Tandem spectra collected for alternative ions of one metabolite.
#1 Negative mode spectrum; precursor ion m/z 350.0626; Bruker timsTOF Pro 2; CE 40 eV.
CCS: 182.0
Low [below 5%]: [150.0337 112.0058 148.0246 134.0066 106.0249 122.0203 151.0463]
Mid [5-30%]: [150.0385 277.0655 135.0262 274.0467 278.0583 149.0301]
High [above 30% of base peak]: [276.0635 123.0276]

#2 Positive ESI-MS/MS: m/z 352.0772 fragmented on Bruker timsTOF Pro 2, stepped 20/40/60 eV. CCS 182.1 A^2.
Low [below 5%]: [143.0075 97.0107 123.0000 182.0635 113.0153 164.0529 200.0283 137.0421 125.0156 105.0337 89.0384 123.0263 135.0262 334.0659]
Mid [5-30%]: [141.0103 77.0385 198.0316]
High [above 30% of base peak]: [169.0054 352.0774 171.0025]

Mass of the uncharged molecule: 351.0699 from 350.0626 as [M-H]-, 351.0699 from 352.0772 as [M+H]+.
Question: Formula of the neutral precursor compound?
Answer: C17H18ClNO3S
Question: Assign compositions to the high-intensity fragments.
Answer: from the [M-H]- precursor, 276.0635 C15H15ClNS-; 274.0467 C15H13ClNS-; 150.0385 C8H8NS-; 135.0262 C8H7S-; 123.0276 C7H7S-
Question: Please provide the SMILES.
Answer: O=C(O)c1ccc(Cl)c(CN2CC(CO)C(c3ccsc3)C2)c1
